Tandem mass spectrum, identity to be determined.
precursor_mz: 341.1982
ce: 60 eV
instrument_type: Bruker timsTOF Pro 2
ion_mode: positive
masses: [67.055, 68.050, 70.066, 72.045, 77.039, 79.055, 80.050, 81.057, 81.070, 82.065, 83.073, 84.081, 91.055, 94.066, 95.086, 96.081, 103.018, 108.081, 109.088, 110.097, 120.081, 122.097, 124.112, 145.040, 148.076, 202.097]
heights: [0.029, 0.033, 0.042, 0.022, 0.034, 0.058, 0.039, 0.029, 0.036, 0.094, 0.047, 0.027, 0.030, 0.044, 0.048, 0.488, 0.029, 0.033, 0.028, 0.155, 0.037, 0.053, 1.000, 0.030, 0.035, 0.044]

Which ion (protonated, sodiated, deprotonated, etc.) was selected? [M+H]+
What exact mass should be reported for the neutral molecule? 340.1899
Q: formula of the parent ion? C19H25N4O2+
For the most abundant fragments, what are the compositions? 124.112 C8H14N+, 110.097 C7H12N+, 96.081 C6H10N+, 82.065 C5H8N+, 79.055 C6H7+
Propose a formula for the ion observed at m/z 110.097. C7H12N+
Neutral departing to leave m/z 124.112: C11H11N3O2
Proposed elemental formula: C19H24N4O2
double_bond_equivalents: 10
Groups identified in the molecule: amide, tertiary amine, benzene ring, piperidine
Suggested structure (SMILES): CN(C)C(=O)c1cccc(-c2noc(C34CCCN(CCC3)C4)n2)c1
